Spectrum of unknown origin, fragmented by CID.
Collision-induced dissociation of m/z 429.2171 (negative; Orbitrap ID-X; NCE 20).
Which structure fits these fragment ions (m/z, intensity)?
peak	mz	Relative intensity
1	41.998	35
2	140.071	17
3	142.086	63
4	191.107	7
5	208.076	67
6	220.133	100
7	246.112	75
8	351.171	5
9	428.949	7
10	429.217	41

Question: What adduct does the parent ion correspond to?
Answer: [M-H]-
Question: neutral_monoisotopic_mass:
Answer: 430.2256
Question: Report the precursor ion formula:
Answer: C27H29N2O3-
Question: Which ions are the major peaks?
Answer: 246.112 C14H16NO3-, 220.133 C13H18NO2-, 208.076 C14H10NO-
Question: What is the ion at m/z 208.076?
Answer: C14H10NO-
Question: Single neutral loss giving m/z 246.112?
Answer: C13H13N
Question: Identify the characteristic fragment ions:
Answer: 41.998 = cyanate
Question: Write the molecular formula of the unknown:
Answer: C27H30N2O3
Question: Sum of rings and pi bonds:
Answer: 14
Question: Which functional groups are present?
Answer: alcohol, urea, benzene ring
Question: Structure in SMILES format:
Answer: O=C(NCC(O)(c1ccccc1)C1CCOCC1)NC(c1ccccc1)c1ccccc1
